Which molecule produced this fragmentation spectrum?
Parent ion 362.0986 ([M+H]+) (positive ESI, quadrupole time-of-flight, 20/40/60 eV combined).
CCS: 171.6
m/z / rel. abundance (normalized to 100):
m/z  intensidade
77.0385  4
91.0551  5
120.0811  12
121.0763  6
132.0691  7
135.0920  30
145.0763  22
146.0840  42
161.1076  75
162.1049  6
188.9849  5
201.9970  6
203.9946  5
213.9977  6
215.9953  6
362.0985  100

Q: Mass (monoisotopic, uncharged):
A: 361.0902
Q: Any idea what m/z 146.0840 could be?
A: C9H10N2+
Q: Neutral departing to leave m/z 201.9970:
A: C10H12N2
Q: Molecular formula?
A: C16H20BrN5
Q: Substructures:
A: aniline nitrogen; piperidine; pyrimidine; aryl bromide
Q: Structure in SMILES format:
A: Cc1nccc(C2CCCN(c3nc(C)nc(C)c3Br)C2)n1
